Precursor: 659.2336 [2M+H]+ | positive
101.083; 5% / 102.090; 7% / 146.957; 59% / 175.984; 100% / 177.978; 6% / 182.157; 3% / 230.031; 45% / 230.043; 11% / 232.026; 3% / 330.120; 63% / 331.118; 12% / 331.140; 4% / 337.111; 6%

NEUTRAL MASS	329.1119
FORMULA	C15H23NO3S2
SMILES	O=S(=O)(c1ccsc1)N1CCC(OCC2CCCC2)CC1
INSTRUMENT	Bruker timsTOF Pro 2
COLLISION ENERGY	60 eV
CCS	257.8
